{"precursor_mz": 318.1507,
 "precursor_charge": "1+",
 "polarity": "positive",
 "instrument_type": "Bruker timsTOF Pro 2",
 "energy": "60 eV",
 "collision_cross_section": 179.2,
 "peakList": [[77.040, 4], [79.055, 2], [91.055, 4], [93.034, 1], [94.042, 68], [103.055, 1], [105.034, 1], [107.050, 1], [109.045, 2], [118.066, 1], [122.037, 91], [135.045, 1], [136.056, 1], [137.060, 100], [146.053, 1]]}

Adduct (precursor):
[M+H]+
neutral_monoisotopic_mass:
317.1427
PRECURSOR_FORMULA:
C18H21FNO3+
Note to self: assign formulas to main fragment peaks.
122.037 C7H6O2+
What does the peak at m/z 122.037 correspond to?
C7H6O2+
Q: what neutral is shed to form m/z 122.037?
C11H15FNO
Characteristic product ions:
109.045 = fluorobenzyl
Elemental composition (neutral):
C18H20FNO3
Ring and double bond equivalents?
9
Moieties:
phenol; methoxy; tertiary amine; benzene ring; morpholine; aryl fluoride
Name:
4-{[2-(3-fluorophenyl)morpholin-4-yl]methyl}-2-methoxyphenol
Propose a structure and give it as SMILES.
COc1cc(CN2CCOC(c3cccc(F)c3)C2)ccc1O
